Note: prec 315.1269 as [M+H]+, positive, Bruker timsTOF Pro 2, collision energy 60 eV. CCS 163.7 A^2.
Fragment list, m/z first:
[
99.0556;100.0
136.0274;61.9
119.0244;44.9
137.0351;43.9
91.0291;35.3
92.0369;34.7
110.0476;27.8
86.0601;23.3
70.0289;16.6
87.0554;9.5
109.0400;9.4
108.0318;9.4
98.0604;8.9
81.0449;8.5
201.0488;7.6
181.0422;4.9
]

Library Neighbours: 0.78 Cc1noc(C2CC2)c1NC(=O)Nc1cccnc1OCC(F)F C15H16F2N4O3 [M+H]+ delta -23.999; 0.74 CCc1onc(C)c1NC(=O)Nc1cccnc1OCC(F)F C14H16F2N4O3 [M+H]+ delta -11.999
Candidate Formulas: C8H22N6O3S2 (+0.5 ppm), C12H23FO6S (-1.0 ppm), C13H16F2N4O3 (+1.8 ppm); 44 CHNOPSFCl formulas within 10 ppm
Formula: C13H16F2N4O3
Precursor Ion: C13H17F2N4O3+
Smiles: n1cccc(NC(=O)N2CCNC(=O)CC2)c1OCC(F)F
